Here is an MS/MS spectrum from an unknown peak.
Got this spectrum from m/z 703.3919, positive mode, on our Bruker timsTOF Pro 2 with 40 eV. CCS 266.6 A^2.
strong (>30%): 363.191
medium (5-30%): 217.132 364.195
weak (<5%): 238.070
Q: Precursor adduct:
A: [2M+Na]+
Q: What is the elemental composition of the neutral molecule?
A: C18H24N6O
Q: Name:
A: N-[1-(1-phenyl-1H-1,2,3,4-tetrazol-5-yl)ethyl]-octahydro-1H-cyclopenta[b]pyridine-1-carboxamide
Q: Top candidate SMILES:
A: CC(NC(=O)N1CCCC2CCCC21)c1nnnn1-c1ccccc1
